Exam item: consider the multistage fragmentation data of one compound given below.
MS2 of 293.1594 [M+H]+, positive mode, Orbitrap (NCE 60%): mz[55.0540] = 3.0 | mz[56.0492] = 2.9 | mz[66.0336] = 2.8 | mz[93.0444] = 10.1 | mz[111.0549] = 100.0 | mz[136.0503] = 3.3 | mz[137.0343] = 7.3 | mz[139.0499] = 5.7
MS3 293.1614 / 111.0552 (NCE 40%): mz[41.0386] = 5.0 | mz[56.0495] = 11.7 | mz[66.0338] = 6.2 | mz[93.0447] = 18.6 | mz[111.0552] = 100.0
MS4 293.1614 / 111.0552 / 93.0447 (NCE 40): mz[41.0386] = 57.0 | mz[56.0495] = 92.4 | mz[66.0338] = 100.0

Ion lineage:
C14H21N4O3+, minus C9H14N2O2 gives C5H7N2O+, minus H2O gives C5H5N2+
{"formula": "C14H20N4O3", "smiles": "N(C(=O)NC1CCOC(C)(C)C1)c1ccc(C(N)=O)nc1", "name": "5-{[(2,2-dimethyloxan-4-yl)carbamoyl]amino}pyridine-2-carboxamide"}
